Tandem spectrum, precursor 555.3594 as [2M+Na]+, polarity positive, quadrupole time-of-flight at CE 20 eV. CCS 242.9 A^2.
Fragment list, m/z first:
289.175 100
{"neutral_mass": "266.1855", "formula": "C12H22N6O", "fragments": "289.175 C12H22N6NaO+", "rdbe": "5"}
